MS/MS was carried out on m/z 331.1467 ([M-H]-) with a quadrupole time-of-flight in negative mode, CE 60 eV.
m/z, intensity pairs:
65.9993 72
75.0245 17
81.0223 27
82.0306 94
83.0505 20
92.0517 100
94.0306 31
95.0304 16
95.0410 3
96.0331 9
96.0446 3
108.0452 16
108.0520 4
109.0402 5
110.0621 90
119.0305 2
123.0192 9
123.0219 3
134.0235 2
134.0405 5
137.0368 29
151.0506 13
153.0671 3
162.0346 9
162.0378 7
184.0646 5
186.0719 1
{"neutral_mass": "332.1536", "precursor_ion": "C18H20FN2O3-", "fragments": "83.0505 C5H7O-; 81.0223 C4H3NO-; 75.0245 C6H3-", "formula": "C18H21FN2O3", "groups": "amide; benzene ring; aryl fluoride", "smiles": "CCc1noc(C)c1C(=O)NC1(c2cccc(F)c2)CCOCC1"}
